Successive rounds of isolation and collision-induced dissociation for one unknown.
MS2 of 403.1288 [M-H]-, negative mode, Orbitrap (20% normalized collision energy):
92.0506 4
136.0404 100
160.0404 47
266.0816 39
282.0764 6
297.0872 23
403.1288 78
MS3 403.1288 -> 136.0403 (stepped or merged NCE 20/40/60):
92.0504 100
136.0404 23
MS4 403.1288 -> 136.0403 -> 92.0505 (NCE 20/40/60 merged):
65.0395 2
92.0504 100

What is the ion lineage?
C23H19N2O5- -(C16H13NO3)-> C7H6NO2- -(CO2)-> C6H6N-
{"formula": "C23H20N2O5", "smiles": "O=C(O)c1ccc(NC(=O)C(Cc2ccc(O)cc2)NC(=O)c2ccccc2)cc1", "name": "bentiromide"}
